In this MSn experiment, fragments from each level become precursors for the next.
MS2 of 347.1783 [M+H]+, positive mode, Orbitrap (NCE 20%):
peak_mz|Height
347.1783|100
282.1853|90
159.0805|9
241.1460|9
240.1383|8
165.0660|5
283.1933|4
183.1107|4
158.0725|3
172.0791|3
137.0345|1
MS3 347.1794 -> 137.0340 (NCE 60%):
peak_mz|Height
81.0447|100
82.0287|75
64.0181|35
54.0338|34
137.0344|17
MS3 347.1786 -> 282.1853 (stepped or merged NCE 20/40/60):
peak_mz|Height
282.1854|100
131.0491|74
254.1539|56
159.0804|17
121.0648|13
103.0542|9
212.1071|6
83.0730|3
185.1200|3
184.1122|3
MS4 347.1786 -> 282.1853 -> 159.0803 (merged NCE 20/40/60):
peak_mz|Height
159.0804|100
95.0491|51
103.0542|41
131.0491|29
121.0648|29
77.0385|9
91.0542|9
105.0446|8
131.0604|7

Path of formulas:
C19H27N2O2S+ -(H3NOS)-> C19H24NO+ -(C8H13N)-> C11H11O+
formula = C19H26N2O2S
smiles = N=S1(=O)CCCC2(CCCN2C(=O)c2cccc(C3CCC3)c2)C1
